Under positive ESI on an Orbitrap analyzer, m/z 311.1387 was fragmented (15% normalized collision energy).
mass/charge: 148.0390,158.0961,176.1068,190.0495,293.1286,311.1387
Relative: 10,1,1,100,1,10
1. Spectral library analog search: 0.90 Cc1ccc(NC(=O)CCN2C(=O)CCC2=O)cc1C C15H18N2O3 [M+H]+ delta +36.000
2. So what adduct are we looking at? [M+H]+
3. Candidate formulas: C18H18N2O3 (-1.0 ppm), C11H18N8OS (-3.2 ppm), C11H24ClN4O2P (-3.6 ppm), C12H24Cl2N4O (-4.2 ppm), C15H19FN2O4 (-4.7 ppm); 21 CHNOPSFCl formulas within 5 ppm
4. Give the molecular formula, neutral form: C18H18N2O3
5. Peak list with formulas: 190.0495 C10H8NO3+, 148.0390 C8H6NO2+
6. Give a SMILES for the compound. Cc1cc(C)cc(NC(=O)CCn2c(=O)oc3ccccc32)c1
